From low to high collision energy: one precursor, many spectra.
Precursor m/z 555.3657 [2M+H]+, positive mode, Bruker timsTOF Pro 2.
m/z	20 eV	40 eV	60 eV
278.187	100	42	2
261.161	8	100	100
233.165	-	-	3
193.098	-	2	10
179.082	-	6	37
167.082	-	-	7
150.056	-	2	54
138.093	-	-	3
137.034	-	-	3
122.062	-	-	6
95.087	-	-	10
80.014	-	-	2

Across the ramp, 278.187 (C15H24N3O2+) is the base peak at the low end and 261.161 (C15H21N2O2+) at the high end.
1. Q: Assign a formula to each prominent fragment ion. 278.187 C15H24N3O2+, 261.161 C15H21N2O2+, 179.082 C9H11N2O2+, 150.056 C8H8NO2+, 95.087 C7H11+
2. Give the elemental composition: C15H23N3O2
3. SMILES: CC(N)C1CCN(C(=O)c2onc3c2CCCC3)CC1
